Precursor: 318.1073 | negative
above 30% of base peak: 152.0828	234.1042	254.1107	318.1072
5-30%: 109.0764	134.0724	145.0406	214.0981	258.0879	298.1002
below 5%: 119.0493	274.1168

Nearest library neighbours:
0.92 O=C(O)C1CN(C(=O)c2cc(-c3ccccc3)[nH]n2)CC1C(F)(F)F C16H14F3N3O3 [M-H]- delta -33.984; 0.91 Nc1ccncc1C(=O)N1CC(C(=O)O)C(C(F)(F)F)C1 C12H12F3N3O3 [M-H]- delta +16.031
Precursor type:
[M-H]-
Possible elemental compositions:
C13H16F3N3O3 (+0.6 ppm), C11H21F3NO4P (-4.6 ppm), C16H21N3S2 (-9.8 ppm); 49 CHNOPSFCl formulas within 10 ppm
Molecular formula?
C13H16F3N3O3
Formula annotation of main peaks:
298.1002 C13H14F2N3O3-; 258.0879 C13H12N3O3-; 254.1107 C12H14F2N3O-; 234.1042 C12H13FN3O-; 214.0981 C12H12N3O-; 152.0828 C7H10N3O-; 145.0406 C8H5N2O-; 134.0724 C7H8N3-
Neutral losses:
FH (hydrogen fluoride) to 298.1002
Identify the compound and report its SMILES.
C(C)(C)c1cc(C(=O)N2CC(C(=O)O)C(C(F)(F)F)C2)n[nH]1
Which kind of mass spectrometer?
Bruker timsTOF Pro 2
Which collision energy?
stepped 20/40/60 eV
CCS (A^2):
169.2
